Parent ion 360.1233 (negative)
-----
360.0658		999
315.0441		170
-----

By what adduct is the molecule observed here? [M+Cl]-. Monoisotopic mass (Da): 325.1539. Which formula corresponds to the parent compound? C17H19N5O2. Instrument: Orbitrap ID-X. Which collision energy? merged NCE 20/45/60.
